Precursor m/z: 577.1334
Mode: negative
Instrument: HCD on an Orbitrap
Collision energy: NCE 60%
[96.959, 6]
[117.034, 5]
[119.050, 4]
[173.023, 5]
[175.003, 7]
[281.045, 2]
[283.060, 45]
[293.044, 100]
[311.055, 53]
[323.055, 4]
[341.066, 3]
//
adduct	[M-H]-
precursor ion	C30H25O12-
fragments	311.055 C17H11O6-; 293.044 C17H9O5-; 283.060 C16H11O5-; 175.003 C9H3O4-; 117.034 C8H5O-
formula	C30H26O12
rdbe	18
class	Flavonoids
np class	Shikimates and Phenylpropanoids / Flavonoids
smiles	O=C(C=Cc1ccc(O)cc1)OC1C(c2c(O)cc(O)c3c(=O)cc(-c4ccc(O)cc4)oc23)OC(CO)C(O)C1O
name	Vitexin 2''-O-p-coumarate
main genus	Trigonella
